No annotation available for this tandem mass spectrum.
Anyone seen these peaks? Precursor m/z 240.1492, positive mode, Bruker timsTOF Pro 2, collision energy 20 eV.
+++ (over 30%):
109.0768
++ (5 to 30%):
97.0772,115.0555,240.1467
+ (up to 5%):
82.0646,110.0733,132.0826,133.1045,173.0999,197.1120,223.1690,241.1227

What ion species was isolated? [M+H]+
Precursor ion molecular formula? C15H18N3+
Major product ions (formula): 132.0826 C9H10N+; 115.0555 C9H7+; 110.0733 C5H8N3+; 109.0768 C6H9N2+; 97.0772 C5H9N2+
Can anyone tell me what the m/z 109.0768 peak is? C6H9N2+
The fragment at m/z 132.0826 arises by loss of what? C6H8N2
So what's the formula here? C15H17N3
Functional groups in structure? secondary amine, benzene ring, pyrazole, alkyne
Please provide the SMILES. C#Cc1ccc(CNCc2c(C)n[nH]c2C)cc1
